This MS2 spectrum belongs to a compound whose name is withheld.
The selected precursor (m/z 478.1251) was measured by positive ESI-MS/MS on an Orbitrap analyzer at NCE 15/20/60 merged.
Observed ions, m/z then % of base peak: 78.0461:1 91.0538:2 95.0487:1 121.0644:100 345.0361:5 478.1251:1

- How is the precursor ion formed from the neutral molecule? [M+H]+
- Write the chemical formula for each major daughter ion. 345.0361 C16H13N2O3S2+; 121.0644 C8H9O+
- Suggest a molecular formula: C25H23N3O3S2
- Double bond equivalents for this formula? 16
- Write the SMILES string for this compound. COc1ccc(Cn2c(SCC(=O)N3CCCc4ccccc43)nc3ccsc3c2=O)cc1
